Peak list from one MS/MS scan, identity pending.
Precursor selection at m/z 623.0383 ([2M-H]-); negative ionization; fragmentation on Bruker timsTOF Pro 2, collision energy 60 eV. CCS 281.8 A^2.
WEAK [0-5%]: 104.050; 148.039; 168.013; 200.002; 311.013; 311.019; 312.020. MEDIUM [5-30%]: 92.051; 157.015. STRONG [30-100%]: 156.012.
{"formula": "C12H12N2O4S2", "groups": "carboxylic acid, sulfonamide, benzene ring, thiazole", "smiles": "Cc1ncc(CNS(=O)(=O)c2ccc(C(=O)O)cc2)s1", "name": "4-{[(2-methyl-1,3-thiazol-5-yl)methyl]sulfamoyl}benzoic acid"}
